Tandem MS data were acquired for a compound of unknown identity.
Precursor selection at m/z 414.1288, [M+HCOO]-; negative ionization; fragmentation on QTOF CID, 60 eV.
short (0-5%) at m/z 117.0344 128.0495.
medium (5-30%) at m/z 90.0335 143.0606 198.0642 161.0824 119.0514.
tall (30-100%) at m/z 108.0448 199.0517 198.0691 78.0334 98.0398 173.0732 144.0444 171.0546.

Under [M+HCOO]-, neutral M equals 414.1288 - 44.9982 = 369.1306 Da.
Mass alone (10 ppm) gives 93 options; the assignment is C17H18F3N3O3, error +1.5 ppm, RDBE 9.
Major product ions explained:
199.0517 C11H7N2O2-, loss of C7H12F3NO3
173.0732 C7H10FN2O2-, loss of C11H9F2NO3
171.0546 C10H7N2O-, loss of C8H12F3NO4
144.0444 C9H6NO-, loss of C9H13F3N2O4
143.0606 C9H7N2-, loss of C9H12F3NO5
108.0448 C6H6NO-, loss of C12H13F3N2O4
78.0334 C5H4N-, loss of C13H15F3N2O5
ID: FC(F)(F)C1CN(C(=O)NCc2coc(-c3ccccc3)n2)CC1CO  FORMULA: C17H18F3N3O3
Spatial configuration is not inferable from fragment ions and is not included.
